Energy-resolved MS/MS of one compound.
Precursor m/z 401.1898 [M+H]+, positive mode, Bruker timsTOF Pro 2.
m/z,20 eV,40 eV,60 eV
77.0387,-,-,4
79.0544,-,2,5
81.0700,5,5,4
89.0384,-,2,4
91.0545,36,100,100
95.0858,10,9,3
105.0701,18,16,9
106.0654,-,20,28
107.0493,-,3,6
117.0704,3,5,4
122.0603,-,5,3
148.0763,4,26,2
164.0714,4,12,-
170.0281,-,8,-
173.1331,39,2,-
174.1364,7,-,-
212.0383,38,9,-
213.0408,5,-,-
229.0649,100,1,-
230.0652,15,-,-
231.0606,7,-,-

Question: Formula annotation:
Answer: C22H28N2O3S
Question: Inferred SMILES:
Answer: CC(=O)NCc1ccc(S(=O)(=O)NCC2(c3ccccc3)CCCCC2)cc1
